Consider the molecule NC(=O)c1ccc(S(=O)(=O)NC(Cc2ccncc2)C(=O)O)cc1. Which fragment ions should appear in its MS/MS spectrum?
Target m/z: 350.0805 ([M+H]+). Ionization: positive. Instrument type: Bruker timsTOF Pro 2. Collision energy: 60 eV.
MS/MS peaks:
+, 0-5%: m/z 77.039	80.049	120.044	167.073
++, 5-30%: m/z 75.023	78.034	92.050	103.018	106.065	121.077	122.060
+++, 30-100%: m/z 93.058	104.050	150.056
Collision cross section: 170.9
